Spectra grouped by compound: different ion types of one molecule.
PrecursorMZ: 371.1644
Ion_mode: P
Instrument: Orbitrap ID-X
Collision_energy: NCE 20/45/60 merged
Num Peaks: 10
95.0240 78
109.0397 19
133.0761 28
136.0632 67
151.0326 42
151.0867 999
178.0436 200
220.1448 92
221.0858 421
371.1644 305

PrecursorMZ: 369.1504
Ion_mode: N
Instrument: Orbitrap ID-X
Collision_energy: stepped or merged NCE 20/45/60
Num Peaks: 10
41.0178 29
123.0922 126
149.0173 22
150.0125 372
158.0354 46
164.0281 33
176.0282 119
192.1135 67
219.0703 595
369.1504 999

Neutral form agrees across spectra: 370.1571 from 371.1644 as [M+H]+; 370.1577 from 369.1504 as [M-H]-.
1. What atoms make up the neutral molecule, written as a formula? C18H22N6OS
2. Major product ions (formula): from the [M-H]- precursor, 219.0703 C10H11N4S-, 192.1135 C10H14N3O-, 176.0282 C8H6N3S-, 150.0125 C6H4N3S-, 123.0922 C7H11N2-
3. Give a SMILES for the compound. CC(C)(C)c1[nH]ncc1C(=O)N1CCN(c2ncnc3sccc23)CC1
